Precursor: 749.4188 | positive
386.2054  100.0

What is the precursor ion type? [2M+Na]+. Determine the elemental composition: C19H29N3O4. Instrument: Bruker timsTOF Pro 2. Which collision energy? 60 eV. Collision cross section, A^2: 266.6.
